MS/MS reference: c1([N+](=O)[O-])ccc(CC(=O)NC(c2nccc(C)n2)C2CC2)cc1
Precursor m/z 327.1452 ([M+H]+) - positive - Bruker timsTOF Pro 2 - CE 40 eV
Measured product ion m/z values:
164.118(6)[C9H14N3+] 147.093(100)[C9H11N2+] 145.077(29)[C9H9N2+] 132.069(98)[C8H8N2+] 131.061(7)[C8H7N2+] 122.072(7)[C6H8N3+]
